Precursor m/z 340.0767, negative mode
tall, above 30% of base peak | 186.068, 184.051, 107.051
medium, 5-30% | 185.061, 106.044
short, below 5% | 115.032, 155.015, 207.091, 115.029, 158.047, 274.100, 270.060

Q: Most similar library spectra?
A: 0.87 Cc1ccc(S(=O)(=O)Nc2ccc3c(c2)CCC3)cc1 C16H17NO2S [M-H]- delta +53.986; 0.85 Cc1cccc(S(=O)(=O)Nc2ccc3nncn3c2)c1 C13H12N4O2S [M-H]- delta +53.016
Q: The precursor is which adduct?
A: [M-H]-
Q: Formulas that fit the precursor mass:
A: C17H15N3O3S (+1.7 ppm), C8H19Cl2F2N5O3 (+2.0 ppm), C12H16ClN7OS (+4.2 ppm); 84 CHNOPSFCl formulas within 10 ppm
Q: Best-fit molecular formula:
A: C17H15N3O3S
Q: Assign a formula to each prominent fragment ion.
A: 186.068 C10H8N3O-, 184.051 C10H6N3O-
Q: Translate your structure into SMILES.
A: Cc1cccc(S(=O)(=O)Nc2cccc(-c3ccc(=O)[nH]n3)c2)c1
Q: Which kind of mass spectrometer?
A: Bruker timsTOF Pro 2
Q: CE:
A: 60 eV
Q: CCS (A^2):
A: 181.3
